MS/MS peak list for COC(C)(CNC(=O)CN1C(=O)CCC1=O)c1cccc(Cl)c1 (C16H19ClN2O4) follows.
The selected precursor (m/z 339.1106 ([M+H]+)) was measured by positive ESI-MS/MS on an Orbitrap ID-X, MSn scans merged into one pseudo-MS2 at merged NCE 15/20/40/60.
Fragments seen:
41.0385 8
55.0177 7
56.0493 10
84.0441 68
112.0391 95
115.0541 17
116.0619 17
130.0496 6
140.0340 43
168.0574 37
289.0738 7
307.0841 100
